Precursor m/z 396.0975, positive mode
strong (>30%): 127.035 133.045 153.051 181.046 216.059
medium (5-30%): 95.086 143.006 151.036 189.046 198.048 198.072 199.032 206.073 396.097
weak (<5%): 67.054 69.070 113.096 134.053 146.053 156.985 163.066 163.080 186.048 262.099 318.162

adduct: [M+H]+
formula: C20H17ClF3NO2
precursor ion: C20H18ClF3NO2+
fragments: 216.059 C10H12ClFNO+; 181.046 C10H7F2O+; 153.051 C9H7F2+; 133.045 C9H6F+; 127.035 C7H5F2+
rdbe: 11
groups: amide; benzene ring; aryl fluoride; aryl chloride
smiles: O=C(NC1CCOC1c1ccc(Cl)c(F)c1)C1CC1c1c(F)cccc1F
instrument: Orbitrap ID-X
collision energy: NCE 20/30/60 merged
